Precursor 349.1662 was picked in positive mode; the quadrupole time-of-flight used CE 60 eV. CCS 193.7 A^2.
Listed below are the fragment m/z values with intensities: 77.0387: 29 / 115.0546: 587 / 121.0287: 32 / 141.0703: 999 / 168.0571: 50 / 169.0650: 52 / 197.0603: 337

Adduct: [M+H]+
Composition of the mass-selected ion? C20H21N4O2+
Assign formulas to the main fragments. 197.0603 C13H9O2+, 169.0650 C12H9O+, 141.0703 C11H9+, 121.0287 C7H5O2+
Formula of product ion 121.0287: C7H5O2+
Which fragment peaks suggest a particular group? 77.0387 = phenyl
Molecular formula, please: C20H20N4O2
Index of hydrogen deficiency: 13
Can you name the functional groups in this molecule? amide, benzene ring
Translate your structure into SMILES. CCc1nnc2n1CCN(C(=O)c1ccc(Oc3ccccc3)cc1)C2
